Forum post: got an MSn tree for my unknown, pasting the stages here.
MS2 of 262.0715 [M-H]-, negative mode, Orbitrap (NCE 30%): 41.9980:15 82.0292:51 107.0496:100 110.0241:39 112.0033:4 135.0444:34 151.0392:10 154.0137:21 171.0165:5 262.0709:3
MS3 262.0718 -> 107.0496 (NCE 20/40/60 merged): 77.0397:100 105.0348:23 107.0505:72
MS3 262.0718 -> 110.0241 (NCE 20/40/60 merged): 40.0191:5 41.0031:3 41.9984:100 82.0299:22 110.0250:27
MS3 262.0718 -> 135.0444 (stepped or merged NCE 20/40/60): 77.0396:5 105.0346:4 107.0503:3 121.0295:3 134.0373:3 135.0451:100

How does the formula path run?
C13H12NO5- -(C6H5NO4)-> C7H7O-
C13H12NO5- -(C8H8O3)-> C5H4NO2-
C13H12NO5- -(C5H5NO3)-> C8H7O2-
Q: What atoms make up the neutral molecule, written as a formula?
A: C13H13NO5
Q: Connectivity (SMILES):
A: C(=O)(O)C1CCC(=O)N1C(=O)OCc1ccccc1
